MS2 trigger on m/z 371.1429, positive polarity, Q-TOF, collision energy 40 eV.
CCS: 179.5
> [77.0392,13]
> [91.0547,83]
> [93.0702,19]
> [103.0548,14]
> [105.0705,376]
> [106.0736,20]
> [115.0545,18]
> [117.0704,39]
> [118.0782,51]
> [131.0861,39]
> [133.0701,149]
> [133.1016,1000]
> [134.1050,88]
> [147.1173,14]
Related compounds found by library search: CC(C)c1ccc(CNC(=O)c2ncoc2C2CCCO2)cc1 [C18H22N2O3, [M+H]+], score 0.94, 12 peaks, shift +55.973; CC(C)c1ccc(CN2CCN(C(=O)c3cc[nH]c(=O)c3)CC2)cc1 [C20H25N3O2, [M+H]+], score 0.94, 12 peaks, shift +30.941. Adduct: [M+H]+. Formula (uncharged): C20H22N2O3S. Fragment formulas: 133.1016 C10H13+, 131.0861 C10H11+, 118.0782 C9H10+, 105.0705 C8H9+, 91.0547 C7H7+. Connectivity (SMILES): Cc1ccc(-c2noc(CS(=O)(=O)Cc3ccc(C(C)C)cc3)n2)cc1. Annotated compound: 3-(4-methylphenyl)-5-({[4-(propan-2-yl)phenyl]methanesulfonyl}methyl)-1,2,4-oxadiazole.
